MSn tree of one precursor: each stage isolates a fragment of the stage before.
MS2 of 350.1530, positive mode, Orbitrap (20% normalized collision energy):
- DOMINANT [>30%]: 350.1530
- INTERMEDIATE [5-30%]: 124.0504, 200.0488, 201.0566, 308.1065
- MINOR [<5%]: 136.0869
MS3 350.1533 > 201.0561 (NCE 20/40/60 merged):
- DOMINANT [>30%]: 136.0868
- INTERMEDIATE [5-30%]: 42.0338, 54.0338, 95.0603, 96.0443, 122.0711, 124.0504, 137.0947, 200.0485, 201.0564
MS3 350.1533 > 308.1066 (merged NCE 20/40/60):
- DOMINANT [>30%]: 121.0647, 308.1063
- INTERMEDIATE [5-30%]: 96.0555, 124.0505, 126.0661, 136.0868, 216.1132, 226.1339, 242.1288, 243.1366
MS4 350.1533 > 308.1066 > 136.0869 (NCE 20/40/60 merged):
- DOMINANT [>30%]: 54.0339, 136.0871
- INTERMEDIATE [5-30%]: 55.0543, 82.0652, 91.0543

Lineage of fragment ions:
C17H24N3O3S+ -(C3H6)-> C14H18N3O3S+ -(C7H8O3S)-> C7H10N3+
{"adduct": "[M+H]+", "formula": "C17H23N3O3S", "smiles": "Cc1ccc(C(C)C)c(OCc2nnc3n2CCS(=O)(=O)CC3)c1"}
